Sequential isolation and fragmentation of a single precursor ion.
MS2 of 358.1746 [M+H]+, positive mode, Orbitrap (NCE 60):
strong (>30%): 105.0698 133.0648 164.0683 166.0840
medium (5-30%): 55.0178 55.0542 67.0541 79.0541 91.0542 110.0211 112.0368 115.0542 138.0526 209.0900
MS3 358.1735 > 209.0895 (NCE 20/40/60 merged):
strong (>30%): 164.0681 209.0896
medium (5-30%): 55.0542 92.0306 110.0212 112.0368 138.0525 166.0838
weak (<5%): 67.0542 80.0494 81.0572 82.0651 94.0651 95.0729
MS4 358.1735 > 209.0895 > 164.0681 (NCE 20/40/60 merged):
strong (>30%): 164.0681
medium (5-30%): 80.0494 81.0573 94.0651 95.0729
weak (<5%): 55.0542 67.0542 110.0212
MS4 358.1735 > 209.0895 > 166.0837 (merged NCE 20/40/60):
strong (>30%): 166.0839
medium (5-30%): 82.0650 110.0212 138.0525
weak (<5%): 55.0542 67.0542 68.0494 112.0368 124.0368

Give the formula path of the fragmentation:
C17H23F3N3O2+ -(C9H11NO)-> C8H12F3N2O+ -(CH3NO)-> C7H9F3N+
C17H23F3N3O2+ -(C9H11NO)-> C8H12F3N2O+ -(CHNO)-> C7H11F3N+
formula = C17H22F3N3O2
smiles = O=C(NCC1CCN(CC(F)(F)F)C1)NC1c2ccccc2CC1O
